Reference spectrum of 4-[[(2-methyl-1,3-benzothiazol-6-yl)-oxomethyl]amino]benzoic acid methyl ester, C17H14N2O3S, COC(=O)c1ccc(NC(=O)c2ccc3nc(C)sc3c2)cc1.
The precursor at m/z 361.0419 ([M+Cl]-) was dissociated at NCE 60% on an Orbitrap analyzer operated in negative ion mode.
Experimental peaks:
{"mz": [41.998,148.022,266.051,325.064],
 "intensity": [16,100,9,17],
 "assignment": ["CNO-","","C15H10N2OS-","C17H13N2O3S-"]}
